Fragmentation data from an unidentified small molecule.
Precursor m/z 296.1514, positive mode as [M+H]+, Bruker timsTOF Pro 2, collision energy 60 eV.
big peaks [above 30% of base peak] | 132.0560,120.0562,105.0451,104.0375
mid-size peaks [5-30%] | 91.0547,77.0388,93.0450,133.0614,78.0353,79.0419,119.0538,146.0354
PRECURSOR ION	C16H18N5O+
FRAGMENTS	132.0560 C7H6N3+; 120.0562 C6H6N3+; 105.0451 C6H5N2+; 104.0375 C6H4N2+; 93.0450 C5H5N2+; 91.0547 C7H7+; 79.0419 C5H5N+; 78.0353 C5H4N+
FORMULA	C16H17N5O
RDBE	11
SMILES	Cc1nnc(C23CCCC2CN(c2ccncc2C#N)C3)o1
